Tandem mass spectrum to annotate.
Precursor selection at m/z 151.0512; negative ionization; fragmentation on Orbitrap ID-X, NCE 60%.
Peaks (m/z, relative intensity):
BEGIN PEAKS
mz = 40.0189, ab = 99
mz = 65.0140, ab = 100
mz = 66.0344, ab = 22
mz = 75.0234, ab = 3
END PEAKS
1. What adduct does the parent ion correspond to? [M-H]-
2. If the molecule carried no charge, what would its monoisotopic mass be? 152.0586
3. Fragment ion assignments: 65.0140 C3HN2-
4. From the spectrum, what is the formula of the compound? C7H8N2O2
5. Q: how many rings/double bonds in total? 5
6. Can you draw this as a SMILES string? O=C(O)c1cc(C2CC2)[nH]n1
